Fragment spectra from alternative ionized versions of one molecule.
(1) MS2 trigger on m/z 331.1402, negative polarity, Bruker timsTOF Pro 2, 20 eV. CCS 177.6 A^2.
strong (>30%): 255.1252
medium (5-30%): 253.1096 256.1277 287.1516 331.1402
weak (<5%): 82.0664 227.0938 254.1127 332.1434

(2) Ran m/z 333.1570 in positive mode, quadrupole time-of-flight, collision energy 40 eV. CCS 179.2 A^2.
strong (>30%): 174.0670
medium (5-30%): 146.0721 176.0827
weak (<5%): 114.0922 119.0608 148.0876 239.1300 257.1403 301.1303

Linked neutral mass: 332.1475 from 331.1402 as [M-H]-, 332.1497 from 333.1570 as [M+H]+
Anyone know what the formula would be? C16H20N4O4. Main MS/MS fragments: from the [M-H]- precursor, 287.1516 C15H19N4O2-, 255.1252 C14H15N4O-, 253.1096 C14H13N4O-, 227.0938 C12H11N4O-. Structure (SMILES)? COCC1(C(=O)O)CCCN1C(=O)c1cnc2c(c1)c(C)nn2C.
